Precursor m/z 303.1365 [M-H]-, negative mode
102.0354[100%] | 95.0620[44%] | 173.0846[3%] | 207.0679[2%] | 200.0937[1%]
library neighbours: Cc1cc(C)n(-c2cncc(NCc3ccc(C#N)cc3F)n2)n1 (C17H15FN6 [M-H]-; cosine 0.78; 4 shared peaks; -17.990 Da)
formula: C17H16N6
fragments: 173.0846 C9H9N4-; 102.0354 C7H4N-; 95.0620 C5H7N2-
smiles: c1(C)cc(C)nn1-c1cncc(NCc2ccc(C#N)cc2)n1
instrument: Bruker timsTOF Pro 2
collision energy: 40 eV
ccs: 178.1
